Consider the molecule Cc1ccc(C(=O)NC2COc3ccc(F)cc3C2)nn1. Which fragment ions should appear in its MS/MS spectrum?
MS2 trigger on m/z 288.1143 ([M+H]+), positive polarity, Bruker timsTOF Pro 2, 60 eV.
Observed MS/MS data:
strong (>30%): 77.040 103.055
medium (5-30%): 93.046 95.030 95.061 97.046 101.040 102.047 109.046 123.061 133.045
weak (<5%): 121.045
Ion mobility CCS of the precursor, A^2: 173.3
